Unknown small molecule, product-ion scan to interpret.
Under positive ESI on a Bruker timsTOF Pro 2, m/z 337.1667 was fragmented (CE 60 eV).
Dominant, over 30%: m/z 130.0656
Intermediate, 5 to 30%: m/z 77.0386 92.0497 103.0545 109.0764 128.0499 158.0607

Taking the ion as [M+H]+, the neutral mass is 337.1667 - 1.0073 = 336.1594 Da.
Formula: C19H20N4O2, +2.4 ppm, RDBE 12 (one of 43 candidates at 10 ppm).
Which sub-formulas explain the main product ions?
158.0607 C10H8NO+, loss of C9H13N3O
130.0656 C9H8N+, loss of C10H13N3O2
109.0764 C6H9N2+, loss of C13H12N2O2
92.0497 C6H6N+, loss of C13H15N3O2
77.0386 C6H5+, loss of C13H16N4O2; phenyl
Result: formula C19H20N4O2, SMILES c1cc(C)nc(NC(=O)CCNC(=O)c2cccc3c2ccn3C)c1
Caveat: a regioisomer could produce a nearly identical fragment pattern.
